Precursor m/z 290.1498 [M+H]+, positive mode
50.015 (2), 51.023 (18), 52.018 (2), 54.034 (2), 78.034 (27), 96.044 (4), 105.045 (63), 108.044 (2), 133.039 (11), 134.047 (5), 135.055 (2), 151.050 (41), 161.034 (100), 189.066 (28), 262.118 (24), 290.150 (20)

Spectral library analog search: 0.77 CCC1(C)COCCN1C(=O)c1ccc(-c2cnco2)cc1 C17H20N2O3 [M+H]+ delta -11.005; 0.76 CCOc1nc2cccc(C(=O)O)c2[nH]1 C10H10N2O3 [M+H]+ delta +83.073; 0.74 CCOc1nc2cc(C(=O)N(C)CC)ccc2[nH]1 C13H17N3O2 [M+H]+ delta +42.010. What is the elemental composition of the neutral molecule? C15H19N3O3. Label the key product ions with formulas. 262.118 C13H16N3O3+; 189.066 C10H9N2O2+; 161.034 C8H5N2O2+; 105.045 C6H5N2+; 78.034 C5H4N+. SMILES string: CCOc1nc2ccc(C(=O)NCC3CCCO3)cc2[nH]1. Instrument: Orbitrap ID-X, MSn scans merged into one pseudo-MS2. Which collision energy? NCE 20/30/40/60 merged.
